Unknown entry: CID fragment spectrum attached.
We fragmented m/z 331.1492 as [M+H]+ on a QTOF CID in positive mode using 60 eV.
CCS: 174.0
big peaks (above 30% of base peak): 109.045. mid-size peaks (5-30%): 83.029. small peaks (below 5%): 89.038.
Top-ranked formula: C15H23FN2O3S
Detected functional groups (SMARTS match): amide; sulfonamide; benzene ring; aryl fluoride
Any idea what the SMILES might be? CCN(CC(=O)NC(C)(C)C)S(=O)(=O)Cc1cccc(F)c1
